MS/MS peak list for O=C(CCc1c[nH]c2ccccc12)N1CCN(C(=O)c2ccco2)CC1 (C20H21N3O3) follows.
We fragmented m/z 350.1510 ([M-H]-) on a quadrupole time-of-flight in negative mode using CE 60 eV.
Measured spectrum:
67.019,100
81.035,4
84.045,35
92.998,25
93.036,9
94.031,4
108.046,5
110.024,7
111.056,11
136.040,37
179.081,51
179.088,14
